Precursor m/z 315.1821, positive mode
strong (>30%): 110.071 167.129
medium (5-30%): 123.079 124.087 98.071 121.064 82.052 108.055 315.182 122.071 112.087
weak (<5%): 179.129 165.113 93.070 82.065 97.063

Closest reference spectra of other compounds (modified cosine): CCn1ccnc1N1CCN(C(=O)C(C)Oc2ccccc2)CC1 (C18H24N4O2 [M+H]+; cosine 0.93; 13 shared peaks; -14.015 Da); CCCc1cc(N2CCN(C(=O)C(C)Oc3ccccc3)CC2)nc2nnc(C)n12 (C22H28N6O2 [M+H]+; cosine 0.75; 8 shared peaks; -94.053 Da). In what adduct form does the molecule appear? [M+H]+. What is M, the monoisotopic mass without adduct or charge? 314.1743. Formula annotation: C17H22N4O2. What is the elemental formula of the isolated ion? C17H23N4O2+. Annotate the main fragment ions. 167.129 C8H15N4+, 124.087 C6H10N3+, 123.079 C6H9N3+, 121.064 C8H9O+, 110.071 C5H8N3+, 108.055 C5H6N3+, 98.071 C4H8N3+, 82.052 C4H6N2+. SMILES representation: Cc1ccc(OCC(=O)N2CCN(c3nccn3C)CC2)cc1. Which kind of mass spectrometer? Orbitrap ID-X. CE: 45% (normalized).
